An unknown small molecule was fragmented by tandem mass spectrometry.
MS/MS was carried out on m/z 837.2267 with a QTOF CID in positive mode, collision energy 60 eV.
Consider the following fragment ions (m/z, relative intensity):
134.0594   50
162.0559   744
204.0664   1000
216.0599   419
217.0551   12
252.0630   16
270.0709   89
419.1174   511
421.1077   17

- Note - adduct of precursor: [2M+H]+
- Mass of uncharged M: 418.1100
- Precursor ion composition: C44H37N8O6S2+
- Can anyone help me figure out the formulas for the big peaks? 419.1174 C22H19N4O3S+, 216.0599 C11H10N3S+, 134.0594 C8H8NO+
- What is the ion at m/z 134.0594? C8H8NO+
- Neutral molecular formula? C22H18N4O3S
- Degrees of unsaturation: 16
- Substructure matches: amide; lactam; benzene ring; imidazole; thiazole
- Give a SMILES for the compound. O=C(CCN1C(=O)COc2ccccc21)Nc1ccc(-c2cn3ccsc3n2)cc1
- What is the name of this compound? N-(4-{imidazo[2,1-b][1,3]thiazol-6-yl}phenyl)-3-(3-oxo-3,4-dihydro-2H-1,4-benzoxazin-4-yl)propanamide
